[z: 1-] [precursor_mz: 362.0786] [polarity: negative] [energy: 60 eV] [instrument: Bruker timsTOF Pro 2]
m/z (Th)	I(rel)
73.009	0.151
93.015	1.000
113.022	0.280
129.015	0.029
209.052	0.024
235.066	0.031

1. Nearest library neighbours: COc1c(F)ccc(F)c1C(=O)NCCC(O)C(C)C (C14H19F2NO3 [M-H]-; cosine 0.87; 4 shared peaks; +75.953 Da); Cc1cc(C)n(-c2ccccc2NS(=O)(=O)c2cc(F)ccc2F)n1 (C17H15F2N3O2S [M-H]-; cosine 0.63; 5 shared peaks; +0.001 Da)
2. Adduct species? [M-H]-
3. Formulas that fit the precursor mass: C17H15F2N3O2S (+1.6 ppm), C12H23Cl2NO7 (+2.0 ppm), C15H20F2NO3PS (-3.0 ppm), C17H10FN7O2 (-5.9 ppm), C16H23Cl2NO2S (+8.9 ppm); 117 CHNOPSFCl formulas within 10 ppm
4. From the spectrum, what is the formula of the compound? C17H15F2N3O2S
5. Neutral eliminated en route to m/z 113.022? C11H11N3O2S
6. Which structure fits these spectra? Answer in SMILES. Cc1cc(C)n(-c2ccccc2NS(=O)(=O)c2c(F)cccc2F)n1
